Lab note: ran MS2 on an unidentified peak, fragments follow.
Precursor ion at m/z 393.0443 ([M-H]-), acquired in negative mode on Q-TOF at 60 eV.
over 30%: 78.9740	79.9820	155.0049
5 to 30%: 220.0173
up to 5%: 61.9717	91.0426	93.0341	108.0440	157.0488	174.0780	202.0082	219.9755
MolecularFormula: C14H14N6O4S2. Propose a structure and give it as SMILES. Cc1ccc(-n2nccc2NS(=O)(=O)c2cccc(S(N)(=O)=O)c2)nn1.
